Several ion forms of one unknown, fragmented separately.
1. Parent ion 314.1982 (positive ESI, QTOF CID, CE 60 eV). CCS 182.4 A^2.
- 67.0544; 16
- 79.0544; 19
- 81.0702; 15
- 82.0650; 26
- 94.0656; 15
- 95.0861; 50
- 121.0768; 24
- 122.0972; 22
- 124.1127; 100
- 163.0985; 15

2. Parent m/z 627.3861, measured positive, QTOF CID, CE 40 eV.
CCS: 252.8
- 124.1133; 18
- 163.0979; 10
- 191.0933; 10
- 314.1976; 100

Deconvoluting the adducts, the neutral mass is 313.1909 from 314.1982 as [M+H]+, 313.1894 from 627.3861 as [2M+H]+.
{"formula": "C17H23N5O", "fragments": "from the [2M+H]+ precursor, 314.1976 C17H24N5O+, 191.0933 C9H11N4O+, 163.0979 C8H11N4+, 124.1133 C8H14N+", "smiles": "CN(C)c1ccc(-c2noc(C34CCCCC3NCC4)n2)nc1", "name": "rac-6-{5-[(3aR,7aS)-octahydro-1H-indol-3a-yl]-1,2,4-oxadiazol-3-yl}-N,N-dimethylpyridin-3-amine"}
